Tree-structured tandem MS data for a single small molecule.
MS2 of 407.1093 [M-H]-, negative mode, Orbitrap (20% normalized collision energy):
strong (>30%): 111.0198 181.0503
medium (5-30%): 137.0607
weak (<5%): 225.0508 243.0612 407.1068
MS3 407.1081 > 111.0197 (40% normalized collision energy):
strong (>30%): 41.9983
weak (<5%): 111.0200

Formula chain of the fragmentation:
C18H19N2O9- -(C14H16O7)-> C4H3N2O2-
Formula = C18H20N2O9
Class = Nucleosides, nucleotides, and analogues > Pyrimidine nucleosides
Np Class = Carbohydrates / Nucleosides / Pyrimidine nucleos(t)ides
Name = Kipukasin H
Smiles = COc1cc(O)cc(C)c1C(=O)OC1C(O)C(CO)OC1n1ccc(=O)[nH]c1=O
